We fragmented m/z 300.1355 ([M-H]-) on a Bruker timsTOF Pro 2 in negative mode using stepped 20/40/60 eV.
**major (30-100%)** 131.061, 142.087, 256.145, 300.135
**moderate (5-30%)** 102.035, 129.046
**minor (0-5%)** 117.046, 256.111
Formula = C16H19N3O3
Smiles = OC(=O)C1CCCN(C(=O)Cn2ncc3ccccc32)C1C
